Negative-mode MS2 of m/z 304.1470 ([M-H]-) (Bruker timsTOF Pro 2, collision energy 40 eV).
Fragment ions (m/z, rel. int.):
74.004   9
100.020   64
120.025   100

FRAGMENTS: 120.025 C7H3FN-
FORMULA: C16H20FN3O2
RDBE: 8
GROUPS: amide; tertiary amine; nitrile; benzene ring; morpholine; aryl fluoride
SMILES: CC(C)(CN1CCOCC1)NC(=O)c1ccc(F)c(C#N)c1
